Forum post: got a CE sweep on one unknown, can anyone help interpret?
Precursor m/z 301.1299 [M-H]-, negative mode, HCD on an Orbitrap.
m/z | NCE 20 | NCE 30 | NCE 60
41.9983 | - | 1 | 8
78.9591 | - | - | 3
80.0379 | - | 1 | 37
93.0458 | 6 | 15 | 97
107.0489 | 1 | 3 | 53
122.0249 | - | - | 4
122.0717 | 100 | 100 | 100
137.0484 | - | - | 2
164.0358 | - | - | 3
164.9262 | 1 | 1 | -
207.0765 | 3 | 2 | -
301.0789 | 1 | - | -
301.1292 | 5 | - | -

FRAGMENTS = 122.0717 C6H8N3-; 107.0489 C5H5N3-; 93.0458 C5H5N2-; 80.0379 C4H4N2-
FORMULA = C15H18N4O3
NAME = N-(3,4-DIMETHOXYPHENYL)-1H,4H,5H,6H,7H-IMIDAZO[4,5-C]PYRIDINE-5-CARBOXAMIDE
SMILES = O=C(Nc1ccc(OC)c(OC)c1)N1CCc2nc[nH]c2C1
